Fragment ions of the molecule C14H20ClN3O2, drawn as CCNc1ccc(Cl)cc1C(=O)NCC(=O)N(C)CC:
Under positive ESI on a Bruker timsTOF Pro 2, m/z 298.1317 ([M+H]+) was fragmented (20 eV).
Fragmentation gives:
tall: [182.0376 [C9H9ClNO+]]
medium: [164.0271 [C9H7ClN+], 211.0644 [C10H12ClN2O+], 239.0595 [C11H12ClN2O2+]]
short: [117.1031 [C5H13N2O+], 298.1332 [C14H21ClN3O2+]]
CCS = 171.9
